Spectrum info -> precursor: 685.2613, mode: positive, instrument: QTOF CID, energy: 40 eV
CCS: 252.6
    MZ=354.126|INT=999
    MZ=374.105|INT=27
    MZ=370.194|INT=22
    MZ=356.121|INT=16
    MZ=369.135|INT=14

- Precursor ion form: [2M+Na]+
- Which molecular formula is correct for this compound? C17H21N3O2S
